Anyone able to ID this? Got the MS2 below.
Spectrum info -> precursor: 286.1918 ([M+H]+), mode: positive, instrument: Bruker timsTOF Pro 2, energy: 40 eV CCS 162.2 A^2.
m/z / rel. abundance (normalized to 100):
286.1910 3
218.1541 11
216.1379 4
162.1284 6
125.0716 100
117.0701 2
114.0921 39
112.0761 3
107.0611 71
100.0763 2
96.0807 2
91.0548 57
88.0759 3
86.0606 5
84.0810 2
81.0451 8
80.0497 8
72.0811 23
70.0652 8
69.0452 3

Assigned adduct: [M+H]+. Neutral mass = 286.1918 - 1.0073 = 285.1845 Da.
10 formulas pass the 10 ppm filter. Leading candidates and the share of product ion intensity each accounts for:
C17H23N3O +1.4 ppm, 100%
C14H24FN3O2 -2.6 ppm, 95%
C15H28NO2P -4.4 ppm, 92%
C16H28ClNO -5.0 ppm, 27%
C10H20FN9 +6.9 ppm, 59%
Final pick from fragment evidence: C17H23N3O, at +1.4 ppm, RDBE 8.
Fragment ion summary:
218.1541 C14H20NO+, loss of C3H4N2
125.0716 C6H9N2O+, loss of C11H15N
114.0921 C6H12NO+, loss of C11H12N2
107.0611 C6H7N2+, loss of C11H17NO
91.0548 C7H7+, loss of C10H17N3O; benzyl/tropylium
72.0811 C4H10N+, loss of C13H14N2O
70.0652 C4H8N+, loss of C13H16N2O
For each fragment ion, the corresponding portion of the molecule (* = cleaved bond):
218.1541 *CC1CN(CCCc2ccccc2)CCO1
107.0611 *CC(*)Cn1cccn1
91.0548 *Cc1ccccc1
Everything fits c1ccc(CCCN2CCOC(Cn3cccn3)C2)cc1, a C17H23N3O molecule.
